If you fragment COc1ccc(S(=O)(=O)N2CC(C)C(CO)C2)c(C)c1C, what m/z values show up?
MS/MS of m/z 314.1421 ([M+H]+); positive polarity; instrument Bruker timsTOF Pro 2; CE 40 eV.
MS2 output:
(105.0703 100)(C8H9+) (91.0547 40)(C7H7+) (107.0860 23)(C8H11+) (151.0760 20) (79.0546 19)(C6H7+) (135.0808 16)(C9H11O+) (115.0546 14)(C9H7+) (117.0704 12)(C9H9+) (120.0574 12)(C8H8O+) (77.0391 10)(C6H5+) (103.0550 8)(C8H7+) (114.0917 7)(C6H12NO+) (96.0816 4)(C6H10N+) (105.0339 4) (98.0966 3)(C6H12N+) (199.0422 3)(C9H11O3S+)
Ion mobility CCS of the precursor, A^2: 167.7
